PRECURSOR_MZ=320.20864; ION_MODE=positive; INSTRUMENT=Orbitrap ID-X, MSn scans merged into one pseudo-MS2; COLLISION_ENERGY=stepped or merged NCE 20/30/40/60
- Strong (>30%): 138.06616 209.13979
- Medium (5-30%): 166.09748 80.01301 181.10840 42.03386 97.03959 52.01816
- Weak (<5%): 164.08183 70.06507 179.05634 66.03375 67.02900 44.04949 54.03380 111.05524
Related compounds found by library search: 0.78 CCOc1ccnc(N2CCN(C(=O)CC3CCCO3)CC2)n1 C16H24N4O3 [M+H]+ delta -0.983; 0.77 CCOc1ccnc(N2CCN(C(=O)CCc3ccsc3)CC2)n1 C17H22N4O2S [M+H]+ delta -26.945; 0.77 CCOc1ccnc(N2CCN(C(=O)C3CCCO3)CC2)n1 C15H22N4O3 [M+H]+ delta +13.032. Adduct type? [M+H]+. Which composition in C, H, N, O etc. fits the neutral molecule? C16H25N5O2. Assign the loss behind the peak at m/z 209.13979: C6H9NO. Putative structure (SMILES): CCOc1ccc(N2CCN(C(=O)NC3CCCC3)CC2)nn1.
